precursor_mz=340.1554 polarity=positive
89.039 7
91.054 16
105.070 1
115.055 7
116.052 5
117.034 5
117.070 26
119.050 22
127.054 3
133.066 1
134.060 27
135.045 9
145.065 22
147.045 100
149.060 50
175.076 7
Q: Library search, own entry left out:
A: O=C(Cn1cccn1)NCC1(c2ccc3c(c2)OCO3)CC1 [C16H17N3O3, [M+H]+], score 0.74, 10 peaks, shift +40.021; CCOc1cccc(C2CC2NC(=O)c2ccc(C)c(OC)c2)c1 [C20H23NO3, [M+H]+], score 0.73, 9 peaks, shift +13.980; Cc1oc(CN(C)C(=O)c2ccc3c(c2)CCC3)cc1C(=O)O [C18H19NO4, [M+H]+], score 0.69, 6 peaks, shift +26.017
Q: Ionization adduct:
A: [M+H]+
Q: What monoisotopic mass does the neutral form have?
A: 339.1471
Q: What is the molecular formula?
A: C20H21NO4
Q: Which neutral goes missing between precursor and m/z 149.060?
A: C11H13NO2
Q: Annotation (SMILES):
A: COCc1ccccc1C(=O)NCC1(c2ccc3c(c2)OCO3)CC1
Q: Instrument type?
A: Bruker timsTOF Pro 2
Q: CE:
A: 40 eV
Q: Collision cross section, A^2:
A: 179.2
